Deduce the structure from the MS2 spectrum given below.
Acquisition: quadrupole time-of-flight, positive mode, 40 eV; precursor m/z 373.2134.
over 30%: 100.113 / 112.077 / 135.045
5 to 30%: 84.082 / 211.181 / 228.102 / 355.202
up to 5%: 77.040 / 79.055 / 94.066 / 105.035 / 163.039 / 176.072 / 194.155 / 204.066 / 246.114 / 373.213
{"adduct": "[M+H]+", "fragments": "135.045 C8H7O2+; 112.077 C6H10NO+; 100.113 C6H14N+", "formula": "C21H28N2O4", "rdbe": "9", "smiles": "O=C(Cc1ccc2c(c1)OCO2)N1CCC(C(=O)N2CCCC(C)C2)CC1", "name": "2-(1,3-dioxaindan-5-yl)-1-[4-(3-methylpiperidine-1-carbonyl)piperidin-1-yl]ethan-1-one"}
